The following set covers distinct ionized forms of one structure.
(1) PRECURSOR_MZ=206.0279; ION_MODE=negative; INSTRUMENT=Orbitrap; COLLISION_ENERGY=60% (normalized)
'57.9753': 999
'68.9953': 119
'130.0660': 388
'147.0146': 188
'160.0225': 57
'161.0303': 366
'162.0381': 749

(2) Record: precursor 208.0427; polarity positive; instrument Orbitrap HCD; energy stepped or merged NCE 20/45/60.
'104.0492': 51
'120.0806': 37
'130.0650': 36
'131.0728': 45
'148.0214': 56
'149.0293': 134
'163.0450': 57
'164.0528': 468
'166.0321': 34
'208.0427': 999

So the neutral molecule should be 207.0352 from 206.0279 as [M-H]-; 207.0354 from 208.0427 as [M+H]+.
Formula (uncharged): C10H9NO2S. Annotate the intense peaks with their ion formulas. from the [M+H]+ precursor, 166.0321 C8H8NOS+; 164.0528 C9H10NS+; 163.0450 C9H9NS+; 149.0293 C8H7NS+; 148.0214 C8H6NS+. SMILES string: Cc1cc(C)c2cc(C(=O)O)sc2n1.
